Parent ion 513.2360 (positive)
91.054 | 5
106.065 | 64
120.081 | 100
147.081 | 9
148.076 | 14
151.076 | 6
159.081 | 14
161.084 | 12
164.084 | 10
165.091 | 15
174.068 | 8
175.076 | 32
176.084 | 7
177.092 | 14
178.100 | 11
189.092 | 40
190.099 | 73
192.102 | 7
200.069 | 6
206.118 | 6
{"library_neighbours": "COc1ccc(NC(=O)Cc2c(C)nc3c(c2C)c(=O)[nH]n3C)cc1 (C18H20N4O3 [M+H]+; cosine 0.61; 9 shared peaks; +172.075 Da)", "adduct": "[M+H]+", "formula": "C29H31F3N2O3", "fragments": "175.076 C11H11O2+, 165.091 C10H13O2+, 164.084 C10H12O2+, 161.084 C10H11NO+, 159.081 C11H11O+, 148.076 C9H10NO+, 120.081 C8H10N+, 106.065 C7H8N+", "smiles": "CNC(=O)C(c1ccccc1)N1CCc2cc(OC)c(OC)cc2C1CCc1ccc(C(F)(F)F)cc1", "name": "Almorexant", "instrument": "Orbitrap ID-X", "collision_energy": "NCE 60"}
